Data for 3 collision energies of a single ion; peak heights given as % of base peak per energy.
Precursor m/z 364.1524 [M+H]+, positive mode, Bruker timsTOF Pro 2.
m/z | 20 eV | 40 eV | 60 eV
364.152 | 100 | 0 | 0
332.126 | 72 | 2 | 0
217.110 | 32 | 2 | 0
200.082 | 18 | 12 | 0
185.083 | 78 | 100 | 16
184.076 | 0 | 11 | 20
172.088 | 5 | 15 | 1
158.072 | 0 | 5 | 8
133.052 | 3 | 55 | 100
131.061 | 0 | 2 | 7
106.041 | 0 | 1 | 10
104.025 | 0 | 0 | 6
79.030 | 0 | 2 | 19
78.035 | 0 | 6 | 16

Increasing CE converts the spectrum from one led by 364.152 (C18H18N7O2+) to one led by 133.052 (C6H5N4+).
What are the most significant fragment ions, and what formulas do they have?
332.126 C17H14N7O+; 217.110 C11H13N4O+; 200.082 C11H10N3O+; 185.083 C10H9N4+; 172.088 C10H10N3+; 133.052 C6H5N4+; 79.030 C4H3N2+; 78.035 C5H4N+
Composition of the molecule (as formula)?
C18H17N7O2
Name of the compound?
3-{4-methoxy-4-[3-(pyridin-2-yl)-1,2,4-oxadiazol-5-yl]piperidin-1-yl}pyrazine-2-carbonitrile
Identify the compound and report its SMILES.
COC1(c2nc(-c3ccccn3)no2)CCN(c2nccnc2C#N)CC1
